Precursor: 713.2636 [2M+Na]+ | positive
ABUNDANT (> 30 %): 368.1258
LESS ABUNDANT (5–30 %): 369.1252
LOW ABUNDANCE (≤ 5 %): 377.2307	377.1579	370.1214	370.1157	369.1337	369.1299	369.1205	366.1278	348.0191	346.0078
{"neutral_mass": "345.1358", "formula": "C14H23N3O5S", "precursor_ion": "C28H46N6NaO10S2+", "instrument": "Bruker timsTOF Pro 2", "collision_energy": "stepped 20/40/60 eV"}
